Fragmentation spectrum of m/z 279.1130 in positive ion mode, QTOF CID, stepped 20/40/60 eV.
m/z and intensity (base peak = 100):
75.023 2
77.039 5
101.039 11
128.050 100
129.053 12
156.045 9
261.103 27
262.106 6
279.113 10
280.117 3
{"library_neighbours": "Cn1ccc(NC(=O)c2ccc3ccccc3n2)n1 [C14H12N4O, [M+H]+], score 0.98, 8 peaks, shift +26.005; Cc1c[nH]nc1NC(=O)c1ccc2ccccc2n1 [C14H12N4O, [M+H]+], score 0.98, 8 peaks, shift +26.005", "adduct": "[M+H]+", "formula": "C17H14N2O2", "fragments": "261.103 C17H13N2O+; 156.045 C10H6NO+; 128.050 C9H6N+; 77.039 C6H5+", "name": "N-(4-methoxyphenyl)isoquinoline-1-carboxamide", "smiles": "COc1ccc(NC(=O)c2nccc3ccccc23)cc1"}
